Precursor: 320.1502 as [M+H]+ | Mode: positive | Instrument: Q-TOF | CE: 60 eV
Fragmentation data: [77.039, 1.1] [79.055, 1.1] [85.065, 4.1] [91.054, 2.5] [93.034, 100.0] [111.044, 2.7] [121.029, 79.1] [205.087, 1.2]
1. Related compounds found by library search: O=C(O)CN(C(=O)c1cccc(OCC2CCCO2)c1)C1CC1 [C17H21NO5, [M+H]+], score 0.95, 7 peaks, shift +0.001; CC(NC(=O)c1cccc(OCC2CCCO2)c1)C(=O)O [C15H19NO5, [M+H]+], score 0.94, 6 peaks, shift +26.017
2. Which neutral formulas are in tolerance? C14H22FNO6 (-0.6 ppm), C10H18F5N5O (-0.7 ppm), C17H21NO5 (+3.0 ppm), C15H23F2NO2S (+3.7 ppm), C12H22ClN5O3 (+5.7 ppm); 33 CHNOPSFCl formulas within 10 ppm
3. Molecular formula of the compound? C17H21NO5
4. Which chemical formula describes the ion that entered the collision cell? C17H22NO5+
5. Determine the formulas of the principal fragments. 121.029 C7H5O2+, 93.034 C6H5O+, 85.065 C5H9O+
6. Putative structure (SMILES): O=C(O)C1CCCN1C(=O)c1cccc(OCC2CCCO2)c1
